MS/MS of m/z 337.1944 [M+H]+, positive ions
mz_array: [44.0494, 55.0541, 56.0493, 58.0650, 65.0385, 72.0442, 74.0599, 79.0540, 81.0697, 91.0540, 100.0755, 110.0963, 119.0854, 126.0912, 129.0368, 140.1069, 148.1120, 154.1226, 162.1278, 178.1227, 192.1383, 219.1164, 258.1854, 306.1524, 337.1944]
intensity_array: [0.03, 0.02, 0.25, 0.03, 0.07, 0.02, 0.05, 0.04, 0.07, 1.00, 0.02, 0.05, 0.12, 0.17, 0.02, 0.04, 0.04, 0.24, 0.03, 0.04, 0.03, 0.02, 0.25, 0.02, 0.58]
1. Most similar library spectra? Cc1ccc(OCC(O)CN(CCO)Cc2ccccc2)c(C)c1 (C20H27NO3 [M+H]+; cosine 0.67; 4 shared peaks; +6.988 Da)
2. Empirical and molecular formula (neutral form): C18H28N2O2S
3. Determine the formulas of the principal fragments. 258.1854 C17H24NO+, 91.0540 C7H7+, 56.0493 C3H6N+
4. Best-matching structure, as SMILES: CN=S1(=O)CCC2(CC1)CN(CC(C)c1ccccc1)CCO2
5. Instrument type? Orbitrap ID-X, MSn scans merged into one pseudo-MS2
6. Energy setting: merged NCE 20/30/40/60
